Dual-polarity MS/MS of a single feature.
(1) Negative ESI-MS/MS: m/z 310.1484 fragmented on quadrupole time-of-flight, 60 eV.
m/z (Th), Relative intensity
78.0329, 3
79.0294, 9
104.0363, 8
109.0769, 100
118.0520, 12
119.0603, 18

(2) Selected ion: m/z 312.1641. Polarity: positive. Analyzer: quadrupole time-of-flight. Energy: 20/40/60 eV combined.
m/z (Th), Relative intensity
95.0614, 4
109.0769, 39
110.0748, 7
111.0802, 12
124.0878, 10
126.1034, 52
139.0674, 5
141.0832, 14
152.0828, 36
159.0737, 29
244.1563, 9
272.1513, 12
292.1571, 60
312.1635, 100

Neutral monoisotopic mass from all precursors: 311.1557 from 310.1484 as [M-H]-; 311.1568 from 312.1641 as [M+H]+.
Q: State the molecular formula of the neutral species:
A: C14H19F2N5O
Q: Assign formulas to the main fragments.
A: from the [M-H]- precursor, 119.0603 C7H7N2-, 109.0769 C6H9N2-, 78.0329 C5H4N-
Q: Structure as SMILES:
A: Cc1nn(C)c(NC(=O)Cc2c(C)nn(C(F)F)c2C)c1C
